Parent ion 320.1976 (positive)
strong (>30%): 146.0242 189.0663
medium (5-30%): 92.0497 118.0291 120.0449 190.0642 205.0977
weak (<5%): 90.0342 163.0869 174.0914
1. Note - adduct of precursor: [M+H]+
2. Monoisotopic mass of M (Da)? 319.1896
3. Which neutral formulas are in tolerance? C17H25N3O3 (+2.3 ppm), C16H30ClNO3 (-3.4 ppm), C12H25F4N3O2 (+6.4 ppm), C12H23F2N7O (-9.1 ppm); 17 CHNOPSFCl formulas within 10 ppm
4. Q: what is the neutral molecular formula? C17H25N3O3
5. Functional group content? amide, urea, benzene ring, morpholine
6. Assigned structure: CC(C)NC(=O)Nc1cccc(C(=O)N2CCOCC2(C)C)c1
7. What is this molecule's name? 1-[3-(3,3-dimethylmorpholine-4-carbonyl)phenyl]-3-(propan-2-yl)urea
8. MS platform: Bruker timsTOF Pro 2
9. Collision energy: 40 eV
10. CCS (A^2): 182.3
